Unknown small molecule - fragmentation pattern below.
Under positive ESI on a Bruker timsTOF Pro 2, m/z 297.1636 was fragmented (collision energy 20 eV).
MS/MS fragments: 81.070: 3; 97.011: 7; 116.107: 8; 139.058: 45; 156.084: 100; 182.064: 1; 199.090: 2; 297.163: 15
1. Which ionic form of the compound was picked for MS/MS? [M+H]+
2. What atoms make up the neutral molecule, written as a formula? C15H24N2O2S
3. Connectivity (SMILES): CC(CNC(=O)NC1CCC(O)CC1)Cc1cccs1
